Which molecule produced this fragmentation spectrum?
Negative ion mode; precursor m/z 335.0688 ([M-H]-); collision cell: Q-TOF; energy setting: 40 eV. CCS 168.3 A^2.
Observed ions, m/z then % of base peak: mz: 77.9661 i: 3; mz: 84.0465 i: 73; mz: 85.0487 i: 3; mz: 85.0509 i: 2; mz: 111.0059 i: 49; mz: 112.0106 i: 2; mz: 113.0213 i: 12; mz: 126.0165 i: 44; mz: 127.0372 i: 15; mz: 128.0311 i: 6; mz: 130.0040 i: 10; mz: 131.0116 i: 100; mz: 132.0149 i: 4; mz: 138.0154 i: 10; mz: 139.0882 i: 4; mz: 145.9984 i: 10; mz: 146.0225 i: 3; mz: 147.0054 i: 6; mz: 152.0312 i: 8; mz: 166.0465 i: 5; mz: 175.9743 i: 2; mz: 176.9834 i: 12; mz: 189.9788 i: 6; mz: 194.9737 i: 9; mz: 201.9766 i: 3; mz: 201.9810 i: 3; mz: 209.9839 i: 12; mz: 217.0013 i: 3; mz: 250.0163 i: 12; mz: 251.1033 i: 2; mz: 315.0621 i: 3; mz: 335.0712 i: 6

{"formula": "C13H15F3N2O3S", "rdbe": "6", "smiles": "CC(CN1CCCC1=O)NS(=O)(=O)c1cc(F)c(F)cc1F"}
